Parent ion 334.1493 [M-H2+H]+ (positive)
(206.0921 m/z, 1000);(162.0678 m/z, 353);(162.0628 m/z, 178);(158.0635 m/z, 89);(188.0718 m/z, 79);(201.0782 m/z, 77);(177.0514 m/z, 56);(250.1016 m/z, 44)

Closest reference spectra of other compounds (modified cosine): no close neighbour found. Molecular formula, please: C15H21N5O4. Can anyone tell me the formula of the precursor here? C15H20N5O4+. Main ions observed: 206.0921 C10H12N3O2+; 201.0782 C10H9N4O+; 162.0678 C8H8N3O+. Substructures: amide; urea; pyridine; morpholine. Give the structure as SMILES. NC(=O)C1CN(C(=O)Nc2ccc(N3CCOCC3)nc2)CCO1. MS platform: Bruker timsTOF Pro 2. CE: 40 eV.
